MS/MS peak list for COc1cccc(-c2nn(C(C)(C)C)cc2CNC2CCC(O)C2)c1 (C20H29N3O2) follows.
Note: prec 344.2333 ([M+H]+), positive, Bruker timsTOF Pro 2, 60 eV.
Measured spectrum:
strong (>30%): 117.058 [C8H7N+] 130.065 144.068 [C9H8N2+] 145.053 160.076 170.061 [C11H8NO+] 172.064 [C10H8N2O+] 187.087 [C11H11N2O+]
medium (5-30%): 77.039 [C6H5+] 103.054 133.065 143.061 [C9H7N2+] 155.061 [C10H7N2+] 156.068 [C10H8N2+] 157.075 [C10H9N2+] 171.056 [C10H7N2O+]
CCS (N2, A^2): 189.7
